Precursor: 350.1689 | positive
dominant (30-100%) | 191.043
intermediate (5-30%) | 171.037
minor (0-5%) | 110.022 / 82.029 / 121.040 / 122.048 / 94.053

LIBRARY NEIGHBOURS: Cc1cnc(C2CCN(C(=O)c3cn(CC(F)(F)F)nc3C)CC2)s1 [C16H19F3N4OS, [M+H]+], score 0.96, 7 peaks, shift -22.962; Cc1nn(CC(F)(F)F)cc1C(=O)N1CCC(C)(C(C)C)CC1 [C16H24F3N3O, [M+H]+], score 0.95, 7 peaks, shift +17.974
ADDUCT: [M+H]+
FORMULA: C15H22F3N3O3
FRAGMENTS: 191.043 C7H6F3N2O+, 82.029 C4H4NO+
SMILES: COCC1CN(C(=O)c2cn(CC(F)(F)F)nc2C)CC(C)(C)O1
INSTRUMENT: Bruker timsTOF Pro 2
COLLISION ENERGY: 60 eV
CCS: 175.2
